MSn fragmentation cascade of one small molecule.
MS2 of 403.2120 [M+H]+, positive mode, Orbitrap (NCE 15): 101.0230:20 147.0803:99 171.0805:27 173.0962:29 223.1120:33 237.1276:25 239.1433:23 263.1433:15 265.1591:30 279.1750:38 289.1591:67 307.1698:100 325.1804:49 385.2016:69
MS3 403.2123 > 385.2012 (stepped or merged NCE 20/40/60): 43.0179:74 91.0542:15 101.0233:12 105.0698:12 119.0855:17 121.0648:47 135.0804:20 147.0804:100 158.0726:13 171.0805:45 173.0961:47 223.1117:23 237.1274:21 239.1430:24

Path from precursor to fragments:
C23H31O6+ -(H2O)-> C23H29O5+
{"formula": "C23H30O6", "smiles": "CC(=O)OCC(=O)C1(O)CCC2C3CCC4=CC(=O)C=CC4(C)C3C(O)CC21C", "name": "prednisolone acetate", "reported_from": "Rehmannia glutinosa"}
